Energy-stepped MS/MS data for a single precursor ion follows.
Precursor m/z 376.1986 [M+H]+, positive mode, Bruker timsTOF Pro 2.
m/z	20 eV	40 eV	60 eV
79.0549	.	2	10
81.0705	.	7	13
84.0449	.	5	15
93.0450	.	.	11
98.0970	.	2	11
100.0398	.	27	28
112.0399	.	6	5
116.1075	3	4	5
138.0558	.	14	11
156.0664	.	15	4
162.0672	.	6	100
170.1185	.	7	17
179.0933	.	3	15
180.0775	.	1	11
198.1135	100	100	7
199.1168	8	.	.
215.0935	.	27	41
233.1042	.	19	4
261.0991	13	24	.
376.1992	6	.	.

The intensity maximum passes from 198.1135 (C10H16NO3+) at low energy to 162.0672 (C8H8N3O+) at high energy.
formula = C18H25N5O4
smiles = CC(C)C1(O)CN(C(=O)CCC(=O)Nc2ccc3c(n2)n(C)c(=O)n3C)C1
